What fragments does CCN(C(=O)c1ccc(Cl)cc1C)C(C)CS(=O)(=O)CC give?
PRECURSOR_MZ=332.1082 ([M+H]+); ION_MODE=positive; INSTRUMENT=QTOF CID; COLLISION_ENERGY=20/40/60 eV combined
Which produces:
Intense: 153.0109 [C8H6ClO+],125.0159 [C7H6Cl+] | Moderate: 89.0388 [C7H5+],105.0702 | Faint: 99.0001
Collision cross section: 171.7
